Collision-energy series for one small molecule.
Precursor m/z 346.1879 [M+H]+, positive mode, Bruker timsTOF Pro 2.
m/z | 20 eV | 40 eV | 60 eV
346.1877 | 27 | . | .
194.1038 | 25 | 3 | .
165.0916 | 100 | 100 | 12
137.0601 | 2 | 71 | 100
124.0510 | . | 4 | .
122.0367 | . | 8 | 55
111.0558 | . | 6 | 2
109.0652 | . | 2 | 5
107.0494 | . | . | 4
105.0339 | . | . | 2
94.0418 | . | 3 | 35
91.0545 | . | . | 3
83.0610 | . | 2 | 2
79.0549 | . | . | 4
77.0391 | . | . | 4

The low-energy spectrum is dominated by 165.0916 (C10H13O2+), the high-energy spectrum by 137.0601 (C8H9O2+).
FORMULA: C17H23N5O3
SMILES: CCOc1cc(CNC(=O)N2CCn3nc(C)nc3C2)ccc1OC
